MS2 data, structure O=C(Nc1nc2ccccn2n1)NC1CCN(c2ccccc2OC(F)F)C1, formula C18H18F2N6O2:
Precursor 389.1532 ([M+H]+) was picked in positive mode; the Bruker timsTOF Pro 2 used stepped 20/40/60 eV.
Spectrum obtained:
- abundant (>30%): 161.046 229.116
- less abundant (5-30%): 212.089 389.154
- low abundance (<5%): 135.068 172.074 209.109 235.088
CCS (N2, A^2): 189.2
